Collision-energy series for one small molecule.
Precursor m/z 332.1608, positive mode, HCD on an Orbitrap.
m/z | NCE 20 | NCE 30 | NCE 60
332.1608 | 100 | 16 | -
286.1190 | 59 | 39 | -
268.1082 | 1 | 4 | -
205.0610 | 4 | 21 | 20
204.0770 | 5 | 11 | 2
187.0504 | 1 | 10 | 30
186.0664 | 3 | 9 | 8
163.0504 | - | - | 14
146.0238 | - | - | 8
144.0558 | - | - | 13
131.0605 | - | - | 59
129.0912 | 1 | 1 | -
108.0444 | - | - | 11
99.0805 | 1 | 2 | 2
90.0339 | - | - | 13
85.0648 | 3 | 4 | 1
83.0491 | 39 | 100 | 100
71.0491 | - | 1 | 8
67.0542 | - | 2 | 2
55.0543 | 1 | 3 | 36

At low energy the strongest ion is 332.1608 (C17H22N3O4+), but at high energy 83.0491 (C5H7O+) outgrows it.
1. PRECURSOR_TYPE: [M+H]+
2. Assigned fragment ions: 286.1190 C15H16N3O3+; 204.0770 C10H10N3O2+; 187.0504 C10H7N2O2+; 144.0558 C8H6N3+; 131.0605 C8H7N2+; 108.0444 C6H6NO+; 83.0491 C5H7O+; 55.0543 C4H7+
3. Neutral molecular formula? C17H21N3O4
4. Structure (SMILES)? CCOC1COCCC1NC(=O)c1cccn2c(=O)cc(C)nc12
